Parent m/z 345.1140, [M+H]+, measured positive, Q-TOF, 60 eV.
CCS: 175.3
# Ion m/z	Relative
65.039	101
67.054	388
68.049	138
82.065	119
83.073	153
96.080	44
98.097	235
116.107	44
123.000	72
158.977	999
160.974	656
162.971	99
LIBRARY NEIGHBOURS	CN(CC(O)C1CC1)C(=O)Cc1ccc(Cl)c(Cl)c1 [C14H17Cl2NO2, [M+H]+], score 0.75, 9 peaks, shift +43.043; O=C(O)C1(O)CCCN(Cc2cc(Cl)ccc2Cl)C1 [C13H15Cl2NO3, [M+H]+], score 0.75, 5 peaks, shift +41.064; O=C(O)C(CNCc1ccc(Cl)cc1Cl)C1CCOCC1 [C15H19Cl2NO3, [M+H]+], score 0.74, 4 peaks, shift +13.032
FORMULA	C16H22Cl2N2O2
PRECURSOR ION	C16H23Cl2N2O2+
SMILES	C1C(O)CC1CN(C)C(=O)NCCCc1ccc(Cl)cc1Cl
NAME	1-[3-(2,4-dichlorophenyl)propyl]-3-[(3-hydroxycyclobutyl)methyl]-3-methylurea
